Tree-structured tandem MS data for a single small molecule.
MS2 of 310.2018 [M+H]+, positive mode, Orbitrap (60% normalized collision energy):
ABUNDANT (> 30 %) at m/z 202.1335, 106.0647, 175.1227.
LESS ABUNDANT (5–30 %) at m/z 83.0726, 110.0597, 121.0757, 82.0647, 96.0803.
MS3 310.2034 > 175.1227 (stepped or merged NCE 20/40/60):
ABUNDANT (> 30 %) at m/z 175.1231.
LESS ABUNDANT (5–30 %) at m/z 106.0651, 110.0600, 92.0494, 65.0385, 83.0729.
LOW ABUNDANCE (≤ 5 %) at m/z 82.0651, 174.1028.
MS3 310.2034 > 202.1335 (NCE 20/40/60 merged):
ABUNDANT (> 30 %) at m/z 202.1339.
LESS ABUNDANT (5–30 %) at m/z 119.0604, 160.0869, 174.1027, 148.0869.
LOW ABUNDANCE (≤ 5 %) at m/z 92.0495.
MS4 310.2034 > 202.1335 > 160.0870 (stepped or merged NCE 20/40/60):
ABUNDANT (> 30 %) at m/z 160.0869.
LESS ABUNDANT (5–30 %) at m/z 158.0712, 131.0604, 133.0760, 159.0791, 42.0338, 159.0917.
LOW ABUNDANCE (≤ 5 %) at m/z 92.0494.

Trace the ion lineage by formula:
C18H24N5+ -(C7H9N3)-> C11H15N2+
C18H24N5+ -(C6H8N2)-> C12H16N3+ -(C3H6)-> C9H10N3+
{"formula": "C18H23N5", "smiles": "c1ccc(CN2CCCC(Nc3ncnc4c3CCC4)C2)nc1", "name": "N-{5H,6H,7H-CYCLOPENTA[D]PYRIMIDIN-4-YL}-1-[(PYRIDIN-2-YL)METHYL]PIPERIDIN-3-AMINE"}
